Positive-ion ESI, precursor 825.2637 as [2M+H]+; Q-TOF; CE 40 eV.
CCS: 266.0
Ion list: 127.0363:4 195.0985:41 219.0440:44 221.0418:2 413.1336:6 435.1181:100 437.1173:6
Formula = C19H22F2N2O4S
Smiles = c1(F)cc(F)ccc1C1(NC(=O)c2ccc(S(=O)(=O)N(C)C)o2)CCCCC1
Name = N-[1-(2,4-difluorophenyl)cyclohexyl]-5-(dimethylsulfamoyl)furan-2-carboxamide
